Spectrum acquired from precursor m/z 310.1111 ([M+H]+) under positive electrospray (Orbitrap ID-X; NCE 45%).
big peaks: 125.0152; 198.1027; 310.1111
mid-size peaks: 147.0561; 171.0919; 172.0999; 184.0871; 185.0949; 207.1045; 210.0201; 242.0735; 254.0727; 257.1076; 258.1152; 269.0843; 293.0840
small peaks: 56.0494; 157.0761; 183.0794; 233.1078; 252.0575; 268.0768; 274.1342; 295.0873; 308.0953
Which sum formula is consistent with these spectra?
C18H16ClN3
What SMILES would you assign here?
Cc1cc2n(n1)C(c1ccc(Cl)cc1)Nc1c(C)cccc1-2
